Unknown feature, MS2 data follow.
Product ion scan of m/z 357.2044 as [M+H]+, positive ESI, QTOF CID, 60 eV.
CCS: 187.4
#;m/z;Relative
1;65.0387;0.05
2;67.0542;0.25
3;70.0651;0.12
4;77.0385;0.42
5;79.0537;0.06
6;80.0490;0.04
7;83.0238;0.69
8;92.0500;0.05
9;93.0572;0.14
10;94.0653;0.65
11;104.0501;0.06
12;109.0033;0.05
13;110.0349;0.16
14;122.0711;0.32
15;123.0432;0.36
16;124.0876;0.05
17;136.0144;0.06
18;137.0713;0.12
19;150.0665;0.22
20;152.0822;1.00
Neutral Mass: 356.1961
Precursor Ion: C18H25N6O2+
Fragments: 152.0822 C7H10N3O+; 150.0665 C7H8N3O+; 122.0711 C6H8N3+; 94.0653 C6H8N+; 83.0238 C3H3N2O+
Formula: C18H24N6O2
Rdbe: 10
Smiles: CCCc1nc(-c2noc(C3CCc4nnn(CC(C)C)c4C3)n2)co1
